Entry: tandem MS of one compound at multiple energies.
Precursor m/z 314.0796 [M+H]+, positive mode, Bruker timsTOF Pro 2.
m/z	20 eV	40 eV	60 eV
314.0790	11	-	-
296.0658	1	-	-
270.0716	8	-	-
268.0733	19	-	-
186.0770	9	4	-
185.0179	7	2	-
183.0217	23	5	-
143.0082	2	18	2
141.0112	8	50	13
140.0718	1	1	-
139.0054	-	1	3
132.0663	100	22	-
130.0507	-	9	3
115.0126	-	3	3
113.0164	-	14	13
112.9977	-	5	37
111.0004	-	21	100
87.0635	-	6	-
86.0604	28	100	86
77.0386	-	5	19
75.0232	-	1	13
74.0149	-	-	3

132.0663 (C5H10NO3+) is most intense at low collision energy but is overtaken by 111.0004 (C6H4Cl+) at high collision energy.
Q: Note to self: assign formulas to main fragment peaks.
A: 268.0733 C13H15ClNO3+, 183.0217 C9H8ClO2+, 141.0112 C7H6ClO+, 132.0663 C5H10NO3+, 113.0164 C6H6Cl+, 111.0004 C6H4Cl+, 86.0604 C4H8NO+, 77.0386 C6H5+
Q: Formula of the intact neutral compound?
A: C14H16ClNO5
Q: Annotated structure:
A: O=C(O)C1COCCN1C(=O)CCOc1cccc(Cl)c1
Q: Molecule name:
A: 4-[3-(3-chlorophenoxy)propanoyl]morpholine-3-carboxylic acid
